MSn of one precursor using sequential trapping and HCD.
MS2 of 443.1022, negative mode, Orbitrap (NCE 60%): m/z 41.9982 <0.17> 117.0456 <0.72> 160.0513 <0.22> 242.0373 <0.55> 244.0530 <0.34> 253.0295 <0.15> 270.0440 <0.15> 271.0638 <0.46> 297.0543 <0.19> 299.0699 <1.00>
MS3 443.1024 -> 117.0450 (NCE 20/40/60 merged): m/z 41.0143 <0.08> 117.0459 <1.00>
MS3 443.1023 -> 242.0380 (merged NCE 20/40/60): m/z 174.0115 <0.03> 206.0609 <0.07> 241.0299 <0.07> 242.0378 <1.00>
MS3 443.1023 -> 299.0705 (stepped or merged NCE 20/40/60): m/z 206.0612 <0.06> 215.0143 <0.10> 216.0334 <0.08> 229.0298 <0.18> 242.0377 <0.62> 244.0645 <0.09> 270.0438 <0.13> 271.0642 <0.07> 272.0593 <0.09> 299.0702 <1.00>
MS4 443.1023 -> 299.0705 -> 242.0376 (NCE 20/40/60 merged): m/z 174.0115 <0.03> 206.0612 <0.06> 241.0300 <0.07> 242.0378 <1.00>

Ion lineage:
C23H16ClN6O2- -(C16H11ClN4O2)-> C7H5N2-
C23H16ClN6O2- -(C8H4N2O)-> C15H12ClN4O-
ADDUCT: [M-H]-
FORMULA: C23H17ClN6O2
SMILES: O=C(c1ccc2nc[nH]c2c1)N1CCc2c(nc3cc(-c4ccccc4Cl)[nH]n3c2=O)C1
